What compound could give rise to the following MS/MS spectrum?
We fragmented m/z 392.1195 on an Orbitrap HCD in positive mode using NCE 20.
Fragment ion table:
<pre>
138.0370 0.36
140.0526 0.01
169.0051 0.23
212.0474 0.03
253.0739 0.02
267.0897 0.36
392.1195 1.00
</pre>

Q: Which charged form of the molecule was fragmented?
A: [M+H]+
Q: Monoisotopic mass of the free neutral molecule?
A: 391.1121
Q: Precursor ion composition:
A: C19H23ClN3O2S+
Q: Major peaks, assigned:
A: 267.0897 C13H16ClN2O2+; 169.0051 C8H6ClO2+; 138.0370 C7H8NS+
Q: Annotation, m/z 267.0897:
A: C13H16ClN2O2+
Q: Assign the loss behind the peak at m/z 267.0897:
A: C6H7NS
Q: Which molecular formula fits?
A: C19H22ClN3O2S
Q: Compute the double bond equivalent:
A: 10
Q: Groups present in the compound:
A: amide; methoxy; tertiary amine; benzene ring; piperazine; thiazole; aryl chloride
Q: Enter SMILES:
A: COc1ccc(Cl)cc1C(=O)N1CCN(Cc2nc(C3CC3)cs2)CC1
